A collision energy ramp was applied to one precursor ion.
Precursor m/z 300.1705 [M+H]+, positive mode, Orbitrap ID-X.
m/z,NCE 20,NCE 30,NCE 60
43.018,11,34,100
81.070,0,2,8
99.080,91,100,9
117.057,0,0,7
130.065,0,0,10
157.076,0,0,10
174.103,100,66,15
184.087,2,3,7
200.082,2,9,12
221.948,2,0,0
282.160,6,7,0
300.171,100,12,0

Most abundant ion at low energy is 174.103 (C10H12N3+); at high energy it is 43.018 (C2H3O+).
fragments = 200.082 C11H10N3O+; 174.103 C10H12N3+; 157.076 C10H9N2+; 99.080 C6H11O+; 43.018 C2H3O+
formula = C17H21N3O2
smiles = O=C(Nc1nn(-c2ccccc2)cc1C)C1OC(C)CC1C
